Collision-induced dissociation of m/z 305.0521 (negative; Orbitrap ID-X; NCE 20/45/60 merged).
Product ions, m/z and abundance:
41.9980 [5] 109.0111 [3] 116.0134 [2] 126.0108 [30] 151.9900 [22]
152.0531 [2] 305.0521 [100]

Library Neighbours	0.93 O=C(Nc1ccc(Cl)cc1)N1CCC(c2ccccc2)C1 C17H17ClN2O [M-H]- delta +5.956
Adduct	[M-H]-
Candidate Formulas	C15H15ClN2OS (0.0 ppm), C21H7FN2 (+0.2 ppm), C9H16F2O7S (+2.9 ppm), C12H13ClF2N2O3 (+3.6 ppm), C11H13F2N2O4P (+4.2 ppm); 32 CHNOPSFCl formulas within 5 ppm
Formula	C15H15ClN2OS
Fragments	151.9900 C7H3ClNO-; 126.0108 C6H5ClN-; 41.9980 CNO-
Diagnostic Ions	41.9980 = cyanate
Rdbe	9
Smiles	O=C(Nc1cccc(Cl)c1)N1CCC(c2ccsc2)C1
